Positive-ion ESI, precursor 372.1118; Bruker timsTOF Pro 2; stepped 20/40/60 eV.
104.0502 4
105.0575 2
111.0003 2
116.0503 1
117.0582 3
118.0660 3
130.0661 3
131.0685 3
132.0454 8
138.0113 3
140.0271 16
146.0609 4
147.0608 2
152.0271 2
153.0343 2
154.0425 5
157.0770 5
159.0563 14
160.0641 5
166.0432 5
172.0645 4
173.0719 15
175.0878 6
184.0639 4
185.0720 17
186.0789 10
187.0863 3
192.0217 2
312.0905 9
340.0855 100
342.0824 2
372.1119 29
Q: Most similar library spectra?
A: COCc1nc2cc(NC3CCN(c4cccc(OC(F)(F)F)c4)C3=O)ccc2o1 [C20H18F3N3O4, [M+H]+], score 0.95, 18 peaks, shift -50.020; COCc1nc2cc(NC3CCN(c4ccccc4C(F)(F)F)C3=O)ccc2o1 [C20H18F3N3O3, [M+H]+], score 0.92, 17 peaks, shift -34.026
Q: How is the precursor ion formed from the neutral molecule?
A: [M+H]+
Q: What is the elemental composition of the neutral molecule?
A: C19H18ClN3O3
Q: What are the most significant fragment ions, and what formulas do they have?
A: 340.0855 C18H15ClN3O2+, 312.0905 C17H15ClN3O+, 166.0432 C9H9ClN+, 140.0271 C7H7ClN+, 132.0454 C8H6NO+
Q: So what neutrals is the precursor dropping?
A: CH4O (methanol) to 340.0855
Q: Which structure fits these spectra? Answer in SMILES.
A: COCc1nc2cc(NC3CCN(c4cccc(Cl)c4)C3=O)ccc2o1
